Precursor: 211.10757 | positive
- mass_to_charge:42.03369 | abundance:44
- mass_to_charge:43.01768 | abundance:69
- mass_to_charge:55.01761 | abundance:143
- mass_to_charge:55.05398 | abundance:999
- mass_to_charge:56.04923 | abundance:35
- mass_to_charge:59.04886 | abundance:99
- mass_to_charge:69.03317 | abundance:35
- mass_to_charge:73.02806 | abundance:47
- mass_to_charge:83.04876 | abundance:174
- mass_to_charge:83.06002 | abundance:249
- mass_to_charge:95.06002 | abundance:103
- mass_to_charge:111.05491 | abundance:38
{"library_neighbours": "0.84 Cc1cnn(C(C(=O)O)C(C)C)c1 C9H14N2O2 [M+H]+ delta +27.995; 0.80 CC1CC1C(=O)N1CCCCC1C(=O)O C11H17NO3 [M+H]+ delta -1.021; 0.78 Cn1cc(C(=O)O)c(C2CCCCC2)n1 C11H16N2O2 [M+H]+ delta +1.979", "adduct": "[M+H]+", "candidate_formulas": "C8H16F2N2S (+0.3 ppm), C10H14N2O3 (-0.7 ppm), C5H15ClN6O (+3.4 ppm)", "formula": "C10H14N2O3", "precursor_ion": "C10H15N2O3+", "fragments": "95.06002 C5H7N2+; 83.06002 C4H7N2+; 83.04876 C5H7O+; 55.05398 C4H7+; 55.01761 C3H3O+", "groups": "carboxylic acid; pyrazole", "smiles": "Cn1cc(C2OCCCC2C(=O)O)cn1", "instrument": "Orbitrap ID-X", "collision_energy": "NCE 60"}
